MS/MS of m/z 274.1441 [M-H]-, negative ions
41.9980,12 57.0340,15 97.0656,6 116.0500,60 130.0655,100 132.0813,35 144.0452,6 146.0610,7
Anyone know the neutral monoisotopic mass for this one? 275.1521
Which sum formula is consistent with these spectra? C16H21NO3
Substructure-indicative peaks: 41.9980 = cyanate
Rings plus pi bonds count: 7
Please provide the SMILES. CC(C)(C)CC(=O)N1CC(CC(=O)O)c2ccccc21
Instrument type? Orbitrap ID-X
CE: NCE 60
